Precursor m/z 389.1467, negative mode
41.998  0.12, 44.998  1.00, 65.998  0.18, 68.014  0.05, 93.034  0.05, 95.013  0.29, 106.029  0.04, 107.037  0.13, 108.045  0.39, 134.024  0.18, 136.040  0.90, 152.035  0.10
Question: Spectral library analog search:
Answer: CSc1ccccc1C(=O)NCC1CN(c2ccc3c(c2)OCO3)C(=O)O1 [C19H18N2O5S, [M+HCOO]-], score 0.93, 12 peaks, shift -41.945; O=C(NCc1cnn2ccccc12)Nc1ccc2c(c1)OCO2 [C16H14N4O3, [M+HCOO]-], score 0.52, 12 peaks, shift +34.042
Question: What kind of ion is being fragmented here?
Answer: [M+HCOO]-
Question: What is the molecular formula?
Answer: C17H20N4O4
Question: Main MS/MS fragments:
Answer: 152.035 C7H6NO3-; 136.040 C7H6NO2-; 134.024 C7H4NO2-; 108.045 C6H6NO-; 93.034 C6H5O-; 65.998 C3NO-; 44.998 CHO2-; 41.998 CNO-
Question: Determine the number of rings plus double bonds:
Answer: 10
Question: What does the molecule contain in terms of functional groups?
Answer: urea; benzene ring
Question: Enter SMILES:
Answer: O=C(Nc1ccc2c(c1)OCO2)NC1(c2nc(C)no2)CCCCC1
Question: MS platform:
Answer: Orbitrap ID-X
Question: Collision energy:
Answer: 60% (normalized)
